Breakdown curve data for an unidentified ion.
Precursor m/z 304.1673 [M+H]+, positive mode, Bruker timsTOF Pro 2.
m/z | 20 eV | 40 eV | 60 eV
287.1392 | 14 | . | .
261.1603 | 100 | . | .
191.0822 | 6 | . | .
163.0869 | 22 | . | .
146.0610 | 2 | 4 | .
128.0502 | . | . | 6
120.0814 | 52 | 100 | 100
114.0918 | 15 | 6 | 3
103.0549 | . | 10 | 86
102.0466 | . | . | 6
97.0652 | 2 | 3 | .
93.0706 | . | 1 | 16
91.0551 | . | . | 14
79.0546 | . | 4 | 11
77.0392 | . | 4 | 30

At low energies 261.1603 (C15H21N2O2+) dominates the spectrum; 120.0814 (C8H10N+) does so at high energies.
Identify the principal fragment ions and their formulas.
287.1392 C16H19N2O3+; 261.1603 C15H21N2O2+; 163.0869 C9H11N2O+; 120.0814 C8H10N+; 114.0918 C6H12NO+; 103.0549 C8H7+; 93.0706 C7H9+; 91.0551 C7H7+
What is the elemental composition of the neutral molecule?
C16H21N3O3
Molecular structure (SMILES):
NC(=O)NC(Cc1ccccc1)C(=O)NC1CC2CCC1O2
Assigned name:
2-(carbamoylamino)-N-{7-oxabicyclo[2.2.1]heptan-2-yl}-3-phenylpropanamide
